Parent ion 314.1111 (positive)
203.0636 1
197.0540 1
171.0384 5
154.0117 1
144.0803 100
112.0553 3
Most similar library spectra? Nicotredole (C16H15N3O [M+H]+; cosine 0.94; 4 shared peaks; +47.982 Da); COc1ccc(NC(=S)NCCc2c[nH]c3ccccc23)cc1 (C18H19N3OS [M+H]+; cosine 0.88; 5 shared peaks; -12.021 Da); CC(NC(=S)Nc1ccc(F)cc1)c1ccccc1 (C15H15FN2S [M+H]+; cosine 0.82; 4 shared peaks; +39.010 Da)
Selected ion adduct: [M+H]+
Chemical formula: C17H16FN3S
Fragment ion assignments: 171.0384 C7H8FN2S+, 144.0803 C10H10N+
Predicted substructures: aniline nitrogen; benzene ring; indole; aryl fluoride
Structure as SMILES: c1ccc2c(CCNC(=S)Nc3ccccc3F)c[nH]c2c1
Instrument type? Orbitrap ID-X
Which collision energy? 30% (normalized)
